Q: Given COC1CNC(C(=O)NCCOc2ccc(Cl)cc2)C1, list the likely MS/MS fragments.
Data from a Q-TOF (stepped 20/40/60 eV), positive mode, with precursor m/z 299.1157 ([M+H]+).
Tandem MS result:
moz <- c(100.0765, 299.1166, 68.0505, 267.0906, 172.0532)
intensity <- c(100, 84, 18, 10, 3)
label <- c("C5H10NO+", "C14H20ClN2O3+", "C4H6N+", "C13H16ClN2O2+", "C8H11ClNO+")
CCS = 166.4
